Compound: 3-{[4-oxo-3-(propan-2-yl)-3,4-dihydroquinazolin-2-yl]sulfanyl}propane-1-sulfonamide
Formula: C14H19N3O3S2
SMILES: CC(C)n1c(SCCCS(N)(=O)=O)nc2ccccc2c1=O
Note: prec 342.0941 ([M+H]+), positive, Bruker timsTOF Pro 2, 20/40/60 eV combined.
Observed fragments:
1) 79.9807 (50)
2) 122.0274 (512)
3) 132.0448 (20)
4) 134.0064 (46)
5) 145.0402 (22)
6) 162.0013 (183)
7) 179.0277 (129)
8) 203.0278 (33)
9) 219.0590 (56)
10) 283.0211 (38)
11) 300.0478 (999)
12) 342.0946 (314)
